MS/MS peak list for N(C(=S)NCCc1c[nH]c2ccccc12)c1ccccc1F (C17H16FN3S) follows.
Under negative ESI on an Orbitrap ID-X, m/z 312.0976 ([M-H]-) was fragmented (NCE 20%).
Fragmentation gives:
mz,intensity,formula
135.0363,100,
57.9754,26,CNS-
149.0179,15,C7H5N2S-
159.0928,12,C10H11N2-
110.0411,8,C6H5FN-
292.0922,5,C17H14N3S-
312.0984,3,C17H15FN3S-
278.1105,3,
